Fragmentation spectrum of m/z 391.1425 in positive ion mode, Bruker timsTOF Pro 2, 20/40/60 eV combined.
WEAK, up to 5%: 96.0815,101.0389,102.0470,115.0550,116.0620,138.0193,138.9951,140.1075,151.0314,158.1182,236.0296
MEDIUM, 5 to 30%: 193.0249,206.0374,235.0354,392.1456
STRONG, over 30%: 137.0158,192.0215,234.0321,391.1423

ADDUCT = [M+H]+
FORMULA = C20H23ClN2O4
GROUPS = carboxylic acid; amide; benzene ring; piperidine; aryl chloride
NAME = 3-(1-{3-[5-(4-chlorophenyl)-1,3-oxazol-2-yl]propanoyl}piperidin-3-yl)propanoic acid
SMILES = O=C(O)CCC1CCCN(C(=O)CCc2ncc(-c3ccc(Cl)cc3)o2)C1
